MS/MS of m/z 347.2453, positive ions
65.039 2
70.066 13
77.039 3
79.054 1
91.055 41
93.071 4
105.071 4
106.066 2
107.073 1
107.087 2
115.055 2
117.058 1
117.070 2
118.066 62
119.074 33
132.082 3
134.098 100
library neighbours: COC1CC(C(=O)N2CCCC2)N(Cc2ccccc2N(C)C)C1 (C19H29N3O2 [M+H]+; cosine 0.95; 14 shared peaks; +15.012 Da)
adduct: [M+H]+
candidate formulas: C12H30N10S (+1.3 ppm), C19H30N4O2 (+3.3 ppm), C19H38OS2 (+4.7 ppm), C14H28F2N8 (-7.2 ppm); 15 CHNOPSFCl formulas within 10 ppm
formula: C19H30N4O2
fragments: 134.098 C9H12N+; 119.074 C8H9N+; 118.066 C8H8N+; 91.055 C7H7+; 70.066 C4H8N+
diagnostic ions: 91.055 = benzyl/tropylium; 77.039 = phenyl; 70.066 = pyrrolinium (proline/pyrrolidine immonium)
rdbe: 7
smiles: c1ccc(N(C)C)c(CN(C)C(=O)C2CCCN2C(=O)NC(C)C)c1
instrument: Bruker timsTOF Pro 2
collision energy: 60 eV
ccs: 182.8
